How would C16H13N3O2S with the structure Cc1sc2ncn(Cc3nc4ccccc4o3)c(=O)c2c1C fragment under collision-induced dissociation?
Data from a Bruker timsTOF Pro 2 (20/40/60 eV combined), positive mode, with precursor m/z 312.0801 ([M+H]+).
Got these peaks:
312.0808 45 C16H14N3O2S+
179.0284 4 C8H7N2OS+
132.0450 100 C8H6NO+
104.0498 25 C7H6N+
102.0340 7 C7H4N+
77.0386 16 C6H5+
Collision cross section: 170.5
